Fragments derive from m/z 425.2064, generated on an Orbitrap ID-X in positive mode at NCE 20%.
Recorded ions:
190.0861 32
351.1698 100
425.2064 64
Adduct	[M+H]+
Formula	C24H28N2O5
Groups	carboxylic acid, ester, lactam, secondary amine, benzene ring
Name	benazepril
Smiles	CCOC(=O)C(CCc1ccccc1)NC1CCc2ccccc2N(CC(=O)O)C1=O
